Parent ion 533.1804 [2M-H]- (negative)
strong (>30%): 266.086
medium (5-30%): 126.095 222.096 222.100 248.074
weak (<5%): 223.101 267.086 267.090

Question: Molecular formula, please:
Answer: C13H17NO3S
Question: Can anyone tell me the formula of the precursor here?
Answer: C26H33N2O6S2-
Question: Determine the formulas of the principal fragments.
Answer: 266.086 C13H16NO3S-, 248.074 C13H14NO2S-, 222.096 C12H16NOS-
Question: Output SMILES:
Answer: O=C(O)C1CCCC(C(=O)NCc2ccsc2)C1
Question: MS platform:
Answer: Bruker timsTOF Pro 2
Question: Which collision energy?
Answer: stepped 20/40/60 eV
Question: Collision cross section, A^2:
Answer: 222.1
